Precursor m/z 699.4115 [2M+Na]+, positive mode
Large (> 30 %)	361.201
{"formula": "C20H26N4O", "precursor_ion": "C40H52N8NaO2+", "fragments": "361.201 C20H26N4NaO+", "instrument": "Bruker timsTOF Pro 2", "collision_energy": "60 eV", "ccs": "282.0"}
